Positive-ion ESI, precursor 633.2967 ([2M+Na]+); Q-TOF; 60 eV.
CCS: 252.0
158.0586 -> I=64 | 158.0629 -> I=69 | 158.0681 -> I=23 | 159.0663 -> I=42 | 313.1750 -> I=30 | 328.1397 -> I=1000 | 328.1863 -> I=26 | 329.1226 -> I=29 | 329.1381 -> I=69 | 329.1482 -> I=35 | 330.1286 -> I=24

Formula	C19H19N3O
Fragments	328.1397 C19H19N3NaO+
Groups	amide, benzene ring, pyridine, indole, pyrrolidine
Smiles	Cn1ccc2c(C(=O)N3CCCC3c3ccccn3)cccc21
